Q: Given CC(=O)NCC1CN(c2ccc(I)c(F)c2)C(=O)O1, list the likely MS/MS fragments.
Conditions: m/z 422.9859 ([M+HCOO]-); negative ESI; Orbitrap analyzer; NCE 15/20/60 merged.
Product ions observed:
- ABUNDANT (over 30%): 332.989,126.904,44.998
- LOW ABUNDANCE (up to 5%): 84.045
